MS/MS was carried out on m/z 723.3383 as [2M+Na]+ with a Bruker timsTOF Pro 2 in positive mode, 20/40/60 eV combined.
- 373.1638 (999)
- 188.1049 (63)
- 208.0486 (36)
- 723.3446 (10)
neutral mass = 350.1743
formula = C20H22N4O2
precursor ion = C40H44N8NaO4+
fragments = 373.1638 C20H22N4NaO2+; 208.0486 C10H7N3NaO+; 188.1049 C10H15NNaO+
rdbe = 12
groups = urea, benzene ring, piperidine, furan, pyrazole
smiles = CC1CCN(C(=O)Nc2ccn(-c3ccccc3)n2)C(c2ccco2)C1
